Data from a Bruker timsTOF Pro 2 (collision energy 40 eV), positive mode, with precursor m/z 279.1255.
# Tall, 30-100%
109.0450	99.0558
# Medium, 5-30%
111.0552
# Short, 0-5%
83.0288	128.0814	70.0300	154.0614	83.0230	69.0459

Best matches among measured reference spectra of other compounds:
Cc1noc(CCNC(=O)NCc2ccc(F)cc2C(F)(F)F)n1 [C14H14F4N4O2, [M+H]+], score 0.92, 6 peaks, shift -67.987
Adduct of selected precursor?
[M+H]+
Formulas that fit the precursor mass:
C13H15FN4O2 (+1.1 ppm), C13H23FOS2 (+2.8 ppm), C10H16F2N4O3 (-3.0 ppm), C14H24Cl2O (-7.9 ppm); 21 CHNOPSFCl formulas within 10 ppm
Which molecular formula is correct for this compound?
C13H15FN4O2
Composition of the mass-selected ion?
C13H16FN4O2+
Compound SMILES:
Cc1noc(CCNC(=O)NCc2ccccc2F)n1
